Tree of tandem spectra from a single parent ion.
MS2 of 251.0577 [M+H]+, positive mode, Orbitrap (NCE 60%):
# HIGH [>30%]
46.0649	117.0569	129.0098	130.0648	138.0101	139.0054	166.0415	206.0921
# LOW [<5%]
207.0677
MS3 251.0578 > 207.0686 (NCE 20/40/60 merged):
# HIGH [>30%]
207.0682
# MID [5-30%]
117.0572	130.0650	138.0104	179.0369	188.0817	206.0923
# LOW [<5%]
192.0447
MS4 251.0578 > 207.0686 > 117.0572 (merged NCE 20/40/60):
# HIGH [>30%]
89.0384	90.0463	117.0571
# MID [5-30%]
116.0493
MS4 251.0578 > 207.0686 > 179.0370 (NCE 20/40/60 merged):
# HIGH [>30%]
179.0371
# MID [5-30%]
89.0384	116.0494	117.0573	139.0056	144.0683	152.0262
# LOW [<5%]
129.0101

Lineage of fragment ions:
C12H12ClN2O2+ -(CO2)-> C11H12ClN2+ -(C2H4)-> C9H8ClN2+
Question: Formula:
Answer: C12H11ClN2O2
Question: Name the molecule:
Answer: 1-(2-chlorophenyl)-5-ethyl-1H-pyrazole-4-carboxylic acid
Question: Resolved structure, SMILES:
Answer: CCc1c(C(=O)O)cnn1-c1ccccc1Cl
